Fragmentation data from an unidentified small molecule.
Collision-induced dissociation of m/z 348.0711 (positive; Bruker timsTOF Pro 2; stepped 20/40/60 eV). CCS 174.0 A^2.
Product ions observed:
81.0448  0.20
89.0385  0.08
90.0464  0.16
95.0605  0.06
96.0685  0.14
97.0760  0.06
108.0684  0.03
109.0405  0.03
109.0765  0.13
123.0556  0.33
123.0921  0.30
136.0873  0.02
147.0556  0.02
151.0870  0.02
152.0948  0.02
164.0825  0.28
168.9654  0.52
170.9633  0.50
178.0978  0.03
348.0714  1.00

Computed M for [M+H]+: 348.0711 - 1.0073 = 347.0638
The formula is C16H18BrN3O (+1.4 ppm, RDBE 9).
Can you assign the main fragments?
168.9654 C7H6Br+, loss of C9H13N3O
164.0825 C8H10N3O+, loss of C8H9Br
123.0556 C6H7N2O+, loss of C10H12BrN
97.0760 C5H9N2+, loss of C11H10BrNO
96.0685 C5H8N2+, loss of C11H11BrNO
95.0605 C5H7N2+, loss of C11H12BrNO
90.0464 C7H6+, loss of C9H13BrN3O
89.0385 C7H5+, loss of C9H14BrN3O
81.0448 C4H5N2+, loss of C12H14BrNO
The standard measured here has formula C16H18BrN3O and structure Cc1cc(C(=O)N(Cc2cccc(Br)c2)C2CC2)n(C)n1.
